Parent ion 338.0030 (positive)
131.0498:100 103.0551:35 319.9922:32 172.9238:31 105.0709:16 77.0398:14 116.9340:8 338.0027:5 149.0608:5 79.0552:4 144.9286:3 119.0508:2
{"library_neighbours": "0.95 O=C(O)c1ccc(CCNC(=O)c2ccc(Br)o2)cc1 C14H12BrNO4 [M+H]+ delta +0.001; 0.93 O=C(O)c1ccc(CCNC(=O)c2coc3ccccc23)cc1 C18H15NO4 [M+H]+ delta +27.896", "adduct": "[M+H]+", "formula": "C14H12BrNO4", "precursor_ion": "C14H13BrNO4+", "neutral_losses": "H2O (water) to 319.9922", "name": "4-{2-[(5-bromofuran-3-yl)formamido]ethyl}benzoic acid", "smiles": "O=C(O)c1ccc(CCNC(=O)c2coc(Br)c2)cc1", "instrument": "Bruker timsTOF Pro 2", "collision_energy": "20/40/60 eV combined", "ccs": "170.5"}
